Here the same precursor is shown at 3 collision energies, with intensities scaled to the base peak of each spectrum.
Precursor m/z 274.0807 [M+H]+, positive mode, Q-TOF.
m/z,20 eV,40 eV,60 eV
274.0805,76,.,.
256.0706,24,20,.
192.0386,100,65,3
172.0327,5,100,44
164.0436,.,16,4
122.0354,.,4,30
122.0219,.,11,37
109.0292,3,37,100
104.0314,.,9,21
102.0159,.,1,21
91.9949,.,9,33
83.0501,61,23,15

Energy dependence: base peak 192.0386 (C6H5F3N3O+) at low CE -> 109.0292 (C6H5O2+) at high CE.
Give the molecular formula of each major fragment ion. 256.0706 C11H9F3N3O+; 192.0386 C6H5F3N3O+; 164.0436 C5H5F3N3+; 122.0354 C5H4N3O+; 109.0292 C6H5O2+; 83.0501 C5H7O+
Which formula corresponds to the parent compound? C11H10F3N3O2
Elucidated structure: Cc1occc1C(=O)Nc1cc(C(F)(F)F)n(C)n1
